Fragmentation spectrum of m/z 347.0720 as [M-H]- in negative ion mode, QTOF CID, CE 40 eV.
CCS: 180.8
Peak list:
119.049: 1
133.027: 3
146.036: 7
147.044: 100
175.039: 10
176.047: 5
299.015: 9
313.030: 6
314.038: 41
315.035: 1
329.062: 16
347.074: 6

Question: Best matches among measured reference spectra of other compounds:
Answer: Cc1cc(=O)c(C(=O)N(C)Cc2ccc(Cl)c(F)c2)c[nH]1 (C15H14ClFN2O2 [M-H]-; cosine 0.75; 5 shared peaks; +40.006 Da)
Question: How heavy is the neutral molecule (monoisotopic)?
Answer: 348.0789
Question: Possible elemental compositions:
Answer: C16H14ClFN4O2 (+1.0 ppm), C16H22ClFOS2 (+2.3 ppm), C12H12F4N6S (+3.6 ppm), C15H19Cl2FN2O2 (-4.3 ppm); 111 CHNOPSFCl formulas within 10 ppm
Question: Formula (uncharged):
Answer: C16H14ClFN4O2
Question: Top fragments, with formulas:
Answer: 329.062 C16H11ClFN4O-; 314.038 C15H8ClFN4O-; 313.030 C15H7ClFN4O-; 299.015 C14H5ClFN4O-; 146.036 C7H4N3O-
Question: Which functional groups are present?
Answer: amide; benzene ring; pyridine; pyrazole; aryl fluoride; aryl chloride
Question: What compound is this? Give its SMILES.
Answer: CN(Cc1ccc(Cl)c(F)c1)C(=O)c1cnc2c(cnn2C)c1O
